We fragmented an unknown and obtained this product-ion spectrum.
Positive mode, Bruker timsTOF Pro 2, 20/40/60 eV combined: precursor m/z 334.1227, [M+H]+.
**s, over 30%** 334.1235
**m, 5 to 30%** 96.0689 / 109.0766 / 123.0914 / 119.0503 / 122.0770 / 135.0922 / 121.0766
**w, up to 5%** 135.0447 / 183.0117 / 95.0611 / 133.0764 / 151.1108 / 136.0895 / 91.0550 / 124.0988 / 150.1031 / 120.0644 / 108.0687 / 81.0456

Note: [M+H]+ assumed; M = 334.1227 - 1.0073 = 333.1154 Da.
Only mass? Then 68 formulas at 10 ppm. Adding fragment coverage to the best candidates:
C11H14F3N7O2 -2.1 ppm, 100%
C16H19N3O3S +2.1 ppm, 100%
C8H15F4N7O3 -5.5 ppm, 100%
Fragment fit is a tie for C16H19N3O3S and C11H14F3N7O2. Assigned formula C16H19N3O3S (+2.1 ppm, RDBE 9).
MS2 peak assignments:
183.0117 C8H7O3S+, loss of C8H13N3
135.0922 C8H11N2+, loss of C8H9NO3S
123.0914 C7H11N2+, loss of C9H9NO3S
121.0766 C7H9N2+, loss of C9H11NO3S
119.0503 C8H7O+, loss of C8H13N3O2S
109.0766 C6H9N2+, loss of C10H11NO3S
96.0689 C5H8N2+, loss of C11H12NO3S
Fragments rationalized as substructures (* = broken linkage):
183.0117 *S(=O)(=O)c1ccc2c(c1)CCO2
135.0922 *C1CCc2nc(C)cn2C1
123.0914 *CCc1nc(C)cn1C*
119.0503 *c1ccc2c(c1)CCO2
Record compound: N-{2-methyl-5H,6H,7H,8H-imidazo[1,2-a]pyridin-6-yl}-2,3-dihydro-1-benzofuran-5-sulfonamide [C16H19N3O3S] Cc1cn2c(n1)CCC(NS(=O)(=O)c1ccc3c(c1)CCO3)C2
Why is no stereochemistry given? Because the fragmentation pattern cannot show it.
